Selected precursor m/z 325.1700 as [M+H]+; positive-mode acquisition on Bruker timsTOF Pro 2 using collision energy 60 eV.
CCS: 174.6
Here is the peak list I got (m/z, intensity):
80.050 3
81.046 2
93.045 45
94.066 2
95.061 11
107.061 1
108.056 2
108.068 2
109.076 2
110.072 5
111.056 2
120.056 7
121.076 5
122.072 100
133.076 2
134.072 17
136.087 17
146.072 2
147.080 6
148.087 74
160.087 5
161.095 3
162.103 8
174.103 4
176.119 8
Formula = C15H24N4O2S
Smiles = Cc1cnc(N2CCC(S(=O)(=O)N3CCCCC3)CC2)nc1
Name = 5-methyl-2-[4-(piperidine-1-sulfonyl)piperidin-1-yl]pyrimidine
